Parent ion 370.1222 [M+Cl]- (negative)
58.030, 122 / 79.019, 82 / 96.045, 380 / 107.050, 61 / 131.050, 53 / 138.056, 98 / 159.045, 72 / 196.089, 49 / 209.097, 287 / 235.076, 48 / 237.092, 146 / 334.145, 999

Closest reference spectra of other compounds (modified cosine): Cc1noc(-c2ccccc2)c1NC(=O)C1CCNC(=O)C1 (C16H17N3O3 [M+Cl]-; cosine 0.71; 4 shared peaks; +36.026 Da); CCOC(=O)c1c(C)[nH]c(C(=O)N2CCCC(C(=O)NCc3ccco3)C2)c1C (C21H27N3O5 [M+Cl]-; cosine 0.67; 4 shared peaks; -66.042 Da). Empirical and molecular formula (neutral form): C21H21NO3. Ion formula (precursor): C21H21ClNO3-. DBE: 12. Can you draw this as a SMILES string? c1coc(CNC(=O)CC(c2ccccc2)c2cc(C)ccc2O)c1. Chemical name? N-(furan-2-ylmethyl)-3-(2-hydroxy-5-methylphenyl)-3-phenylpropanamide. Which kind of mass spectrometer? Orbitrap ID-X, MSn scans merged into one pseudo-MS2. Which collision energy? NCE 15/20/40/60 merged.
